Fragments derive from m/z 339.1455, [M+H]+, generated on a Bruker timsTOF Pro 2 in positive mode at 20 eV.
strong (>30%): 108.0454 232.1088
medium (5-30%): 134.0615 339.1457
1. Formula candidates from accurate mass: C18H18N4O3 (+1.0 ppm), C15H27FO3S2 (-1.0 ppm), C10H22N6O5S (+2.9 ppm); 56 CHNOPSFCl formulas within 10 ppm
2. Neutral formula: C18H18N4O3
3. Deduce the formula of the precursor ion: C18H19N4O3+
4. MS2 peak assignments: 232.1088 C12H14N3O2+; 134.0615 C8H8NO+; 108.0454 C6H6NO+
5. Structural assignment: Cc1[nH]ccc1C(=O)N1CCNC(=O)C1Cc1nc2ccccc2o1
6. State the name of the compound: 3-[(1,3-benzoxazol-2-yl)methyl]-4-(2-methyl-1H-pyrrole-3-carbonyl)piperazin-2-one
